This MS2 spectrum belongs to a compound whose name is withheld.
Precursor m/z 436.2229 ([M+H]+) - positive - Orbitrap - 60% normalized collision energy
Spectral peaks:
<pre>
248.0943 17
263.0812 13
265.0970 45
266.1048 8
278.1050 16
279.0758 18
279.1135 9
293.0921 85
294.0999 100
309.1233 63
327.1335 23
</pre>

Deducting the [M+H]+ adduct from the precursor gives 436.2229 - 1.0073 = 435.2156 Da.
Q: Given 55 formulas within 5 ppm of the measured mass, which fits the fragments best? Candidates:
C25H29N3O4 -0.4 ppm, 98%
C18H34F4NO4P -1.2 ppm, 95%
C19H34ClF4NO3 -1.6 ppm, 84%
Fragment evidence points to C25H29N3O4; deviation -0.4 ppm, 13 rings plus double bonds.
So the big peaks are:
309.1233 C18H17N2O3+, loss of C7H13NO
294.0999 C17H14N2O3+, loss of C8H16NO
293.0921 C17H13N2O3+, loss of C8H17NO
279.1135 C17H15N2O2+, loss of C8H15NO2
278.1050 C17H14N2O2+, loss of C8H16NO2
266.1048 C16H14N2O2+, loss of C9H16NO2
265.0970 C16H13N2O2+, loss of C9H17NO2
263.0812 C16H11N2O2+, loss of C9H19NO2
248.0943 C16H12N2O+, loss of C9H18NO3
Which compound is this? 6,7-DIMETHOXY-N-(4-METHOXYPHENYL)-2-(3-METHYLPIPERIDINE-1-CARBONYL)QUINOLIN-4-AMINE, C25H29N3O4, SMILES c1cc(Nc2cc(C(=O)N3CCCC(C)C3)nc3cc(OC)c(OC)cc23)ccc1OC.
Chiral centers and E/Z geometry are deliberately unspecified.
